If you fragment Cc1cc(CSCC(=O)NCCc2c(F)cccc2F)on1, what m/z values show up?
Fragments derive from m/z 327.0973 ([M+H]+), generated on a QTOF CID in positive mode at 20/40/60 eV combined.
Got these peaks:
++ 5 to 30% | 101.0388, 327.0977, 121.0452, 96.0445, 128.0169, 98.0602
+++ over 30% | 141.0517, 158.0782
Collision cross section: 168.4
